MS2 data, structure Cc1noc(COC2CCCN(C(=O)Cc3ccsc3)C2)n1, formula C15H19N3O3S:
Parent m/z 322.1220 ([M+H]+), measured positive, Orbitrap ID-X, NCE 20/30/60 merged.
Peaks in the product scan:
strong (>30%): 84.0804 [C5H10N+] 198.1235 [C9H16N3O2+] 208.0790 [C11H14NOS+] 322.1220 [C15H20N3O3S+]
medium (5-30%): 56.0492 [C3H6N+] 97.0103 [C5H5S+]
weak (<5%): 55.0540 [C4H7+]
